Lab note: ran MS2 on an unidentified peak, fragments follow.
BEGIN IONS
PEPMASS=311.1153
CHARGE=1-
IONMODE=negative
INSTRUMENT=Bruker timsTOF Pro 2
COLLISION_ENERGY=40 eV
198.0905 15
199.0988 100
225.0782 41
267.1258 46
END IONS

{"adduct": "[M-H]-", "formula": "C16H16N4O3", "smiles": "O=C(O)C1(C(=O)Nc2cccc(-c3nc(C4CC4)n[nH]3)c2)CC1"}
